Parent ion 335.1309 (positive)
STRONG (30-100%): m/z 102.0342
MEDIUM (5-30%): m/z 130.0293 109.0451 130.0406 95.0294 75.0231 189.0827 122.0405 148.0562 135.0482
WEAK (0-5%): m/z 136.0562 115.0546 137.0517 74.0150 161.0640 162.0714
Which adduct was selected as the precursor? [M+H]+
Candidate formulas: C16H16F2N4O2 (-1.5 ppm), C19H15FN4O (+1.9 ppm), C10H19ClN8O3 (-9.7 ppm); 69 CHNOPSFCl formulas within 10 ppm
Which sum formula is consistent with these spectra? C19H15FN4O
For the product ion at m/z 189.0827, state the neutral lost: C8H6N2O
Characteristic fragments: 109.0451 = fluorobenzyl
What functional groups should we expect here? amide; nitrile; benzene ring; pyrazole; aryl fluoride
Suggested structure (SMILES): c1cc(C#N)ccc1C(=O)NCCc1ccn(-c2ccc(F)cc2)n1
Instrument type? Bruker timsTOF Pro 2
CE: 60 eV
Collision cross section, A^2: 183.5
